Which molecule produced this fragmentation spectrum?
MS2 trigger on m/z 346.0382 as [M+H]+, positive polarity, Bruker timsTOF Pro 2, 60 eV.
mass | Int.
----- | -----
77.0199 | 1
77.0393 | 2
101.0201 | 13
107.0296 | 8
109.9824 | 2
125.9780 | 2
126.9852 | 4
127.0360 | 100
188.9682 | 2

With [M+H]+ as the ion type, we get M = 346.0382 - 1.0073 = 345.0309.
We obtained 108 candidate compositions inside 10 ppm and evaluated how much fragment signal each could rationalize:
C10H10F3NO9 +0.5 ppm, 100%
C14H13F2NO3S2 +1.3 ppm, 100%
C14H11ClF3N3S -1.5 ppm, 100%
C11H14F3NO4S2 -2.1 ppm, 100%
C10H9F5N3O3P +2.2 ppm, 100%
Explained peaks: C14H13F2NO3S2 ties C10H10F3NO9. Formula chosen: C14H13F2NO3S2 (+1.3 ppm, RDBE 8).
Main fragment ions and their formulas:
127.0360 C7H5F2+, loss of C7H9NO3S2
107.0296 C7H4F+, loss of C7H10FNO3S2
Annotation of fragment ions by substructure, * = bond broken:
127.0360 *Cc1ccc(F)c(F)c1
Result: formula C14H13F2NO3S2, SMILES c1(S(C)(=O)=O)ccsc1C(=O)N(C)Cc1ccc(F)c(F)c1
